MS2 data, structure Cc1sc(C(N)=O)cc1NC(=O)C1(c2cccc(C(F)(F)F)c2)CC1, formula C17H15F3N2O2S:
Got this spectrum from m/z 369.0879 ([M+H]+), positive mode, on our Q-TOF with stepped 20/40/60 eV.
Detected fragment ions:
strong (>30%): 369.088 329.076 309.070 185.058 165.051
medium (5-30%): 326.082 145.045 116.063
Collision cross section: 190.2
